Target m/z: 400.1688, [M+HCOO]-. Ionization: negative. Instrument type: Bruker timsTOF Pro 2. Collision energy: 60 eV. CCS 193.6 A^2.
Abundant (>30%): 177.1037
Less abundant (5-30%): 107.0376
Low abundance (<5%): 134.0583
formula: C17H23F2N3O3
smiles: O=C(NC1CCOCC1)NC1CCN(c2ccccc2OC(F)F)C1
